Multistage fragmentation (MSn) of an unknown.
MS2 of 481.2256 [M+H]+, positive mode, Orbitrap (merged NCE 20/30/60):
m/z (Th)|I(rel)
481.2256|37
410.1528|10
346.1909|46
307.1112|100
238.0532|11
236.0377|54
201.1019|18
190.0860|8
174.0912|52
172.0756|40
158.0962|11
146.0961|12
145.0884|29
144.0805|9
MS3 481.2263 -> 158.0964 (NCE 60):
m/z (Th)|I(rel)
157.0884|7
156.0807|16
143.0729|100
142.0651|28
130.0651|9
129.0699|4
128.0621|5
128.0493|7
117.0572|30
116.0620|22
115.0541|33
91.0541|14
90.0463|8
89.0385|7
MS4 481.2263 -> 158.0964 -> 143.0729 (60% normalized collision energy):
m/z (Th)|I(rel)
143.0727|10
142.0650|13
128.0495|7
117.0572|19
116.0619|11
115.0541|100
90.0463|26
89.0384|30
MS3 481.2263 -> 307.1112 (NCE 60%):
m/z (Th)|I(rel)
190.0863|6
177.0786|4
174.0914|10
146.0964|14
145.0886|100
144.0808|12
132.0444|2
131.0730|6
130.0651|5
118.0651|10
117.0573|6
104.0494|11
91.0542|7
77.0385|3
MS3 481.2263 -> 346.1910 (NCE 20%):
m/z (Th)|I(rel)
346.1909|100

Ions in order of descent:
C26H33N4O3S+ -(C15H21N3O3S)-> C11H12N+ -(CH3)-> C10H9N+
C26H33N4O3S+ -(C11H14N2)-> C15H19N2O3S+
C26H33N4O3S+ -(C4H9NO2S)-> C22H24N3O+
FORMULA	C26H32N4O3S
SMILES	Cc1ccc2[nH]cc(CCNC(=O)c3ccc(N4CCCC4)c(S(=O)(=O)N4CCCC4)c3)c2c1
NAME	N-[2-(5-METHYL-1H-INDOL-3-YL)ETHYL]-4-(PYRROLIDIN-1-YL)-3-(PYRROLIDINE-1-SULFONYL)BENZAMIDE
